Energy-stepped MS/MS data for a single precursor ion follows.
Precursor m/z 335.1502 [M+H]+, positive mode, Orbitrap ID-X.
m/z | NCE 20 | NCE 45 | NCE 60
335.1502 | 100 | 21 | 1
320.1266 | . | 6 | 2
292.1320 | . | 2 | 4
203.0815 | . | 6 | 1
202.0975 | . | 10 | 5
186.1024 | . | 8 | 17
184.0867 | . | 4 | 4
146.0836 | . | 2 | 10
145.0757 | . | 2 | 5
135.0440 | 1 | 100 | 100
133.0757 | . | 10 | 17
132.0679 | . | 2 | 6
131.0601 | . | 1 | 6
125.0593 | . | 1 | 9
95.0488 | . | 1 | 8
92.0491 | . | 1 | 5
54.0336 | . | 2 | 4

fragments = 133.0757 C8H9N2+
formula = C19H18N4O2
smiles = COc1ccc(-c2nc(CCn3c(C)nc4ccccc43)no2)cc1
